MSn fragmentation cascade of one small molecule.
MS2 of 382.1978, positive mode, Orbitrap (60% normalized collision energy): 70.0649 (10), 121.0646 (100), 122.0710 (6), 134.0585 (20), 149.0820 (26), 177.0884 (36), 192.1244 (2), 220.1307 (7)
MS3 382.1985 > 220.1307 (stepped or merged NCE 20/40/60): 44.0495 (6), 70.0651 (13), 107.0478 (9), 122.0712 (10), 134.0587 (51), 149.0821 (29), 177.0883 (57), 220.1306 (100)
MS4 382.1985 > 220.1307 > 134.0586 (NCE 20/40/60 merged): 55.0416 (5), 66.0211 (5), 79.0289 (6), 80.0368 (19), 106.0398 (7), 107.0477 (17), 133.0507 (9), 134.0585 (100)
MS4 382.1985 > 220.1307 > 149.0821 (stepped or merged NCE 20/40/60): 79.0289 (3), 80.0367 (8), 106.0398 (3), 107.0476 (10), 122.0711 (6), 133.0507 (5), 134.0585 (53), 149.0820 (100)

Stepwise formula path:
C19H24N7O2+ -(C10H10O2)-> C9H14N7+
1. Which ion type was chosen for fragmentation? [M+H]+
2. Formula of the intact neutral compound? C19H23N7O2
3. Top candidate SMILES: COc1ccc(CCC(=O)N2CCN(c3ncnc4c3nnn4C)CC2)cc1
